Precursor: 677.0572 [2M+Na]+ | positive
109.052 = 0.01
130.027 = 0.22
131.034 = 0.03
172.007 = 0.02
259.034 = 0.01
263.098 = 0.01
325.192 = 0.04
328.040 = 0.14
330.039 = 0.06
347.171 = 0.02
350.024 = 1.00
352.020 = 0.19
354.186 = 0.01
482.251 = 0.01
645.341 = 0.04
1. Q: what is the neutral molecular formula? C14H14ClNO4S
2. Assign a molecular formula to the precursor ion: C28H28Cl2N2NaO8S2+
3. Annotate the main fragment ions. 130.027 C6H5NNaO+
4. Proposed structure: c1(Cl)cc(S(=O)(=O)Nc2ccccc2O)c(OC)cc1C
5. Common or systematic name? 5-chloro-N-(2-hydroxyphenyl)-2-methoxy-4-methylbenzene-1-sulfonamide
6. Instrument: Bruker timsTOF Pro 2
7. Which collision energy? stepped 20/40/60 eV
8. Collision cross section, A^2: 246.7
